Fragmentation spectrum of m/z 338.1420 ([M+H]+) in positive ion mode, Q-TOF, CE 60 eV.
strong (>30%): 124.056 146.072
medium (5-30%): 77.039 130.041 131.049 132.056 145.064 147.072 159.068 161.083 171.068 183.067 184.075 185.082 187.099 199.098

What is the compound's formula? C18H16FN5O
Inferred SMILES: CN(c1ccc2nccnc2n1)C1CCN(c2ccccc2F)C1=O
